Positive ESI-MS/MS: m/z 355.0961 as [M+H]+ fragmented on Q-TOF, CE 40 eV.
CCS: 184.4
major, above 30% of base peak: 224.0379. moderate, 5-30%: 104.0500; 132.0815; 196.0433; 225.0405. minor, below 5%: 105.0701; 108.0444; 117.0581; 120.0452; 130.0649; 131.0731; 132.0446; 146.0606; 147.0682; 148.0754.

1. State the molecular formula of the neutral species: C15H18N2O6S
2. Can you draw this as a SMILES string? O=C(O)C1COCCN1C(=O)c1cccc(N2CCCS2(=O)=O)c1
